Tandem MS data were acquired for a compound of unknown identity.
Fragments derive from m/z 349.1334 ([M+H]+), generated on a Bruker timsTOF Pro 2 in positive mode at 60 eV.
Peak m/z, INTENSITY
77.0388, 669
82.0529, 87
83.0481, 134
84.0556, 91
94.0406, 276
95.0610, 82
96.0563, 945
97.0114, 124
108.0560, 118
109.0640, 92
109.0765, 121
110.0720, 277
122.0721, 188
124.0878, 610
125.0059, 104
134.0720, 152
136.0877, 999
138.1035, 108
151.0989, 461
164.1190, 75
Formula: C16H20N4O3S
Smiles: CCn1nccc1N1CCCC(NS(=O)(=O)c2ccccc2)C1=O
